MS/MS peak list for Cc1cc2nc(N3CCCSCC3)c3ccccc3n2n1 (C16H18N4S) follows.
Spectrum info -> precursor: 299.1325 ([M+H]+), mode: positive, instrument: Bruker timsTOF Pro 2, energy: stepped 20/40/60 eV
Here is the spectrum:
m=116.0504;h=0.05
m=143.0609;h=0.16
m=155.0608;h=0.05
m=182.0727;h=0.05
m=184.0868;h=0.10
m=211.0984;h=0.11
m=225.1138;h=0.06
m=299.1331;h=1.00
